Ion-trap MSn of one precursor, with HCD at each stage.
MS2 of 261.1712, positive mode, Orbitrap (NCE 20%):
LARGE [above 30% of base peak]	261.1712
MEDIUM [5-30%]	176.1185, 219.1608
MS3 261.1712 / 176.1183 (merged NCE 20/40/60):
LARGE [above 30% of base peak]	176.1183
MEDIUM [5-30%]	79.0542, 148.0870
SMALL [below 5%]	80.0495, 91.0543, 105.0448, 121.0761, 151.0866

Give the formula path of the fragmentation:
C14H21N4O+, minus C4H7NO gives C10H14N3+
adduct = [M+H]+
formula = C14H20N4O
smiles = CC(=O)N1CCN(c2ncc3c(n2)CCCC3)CC1
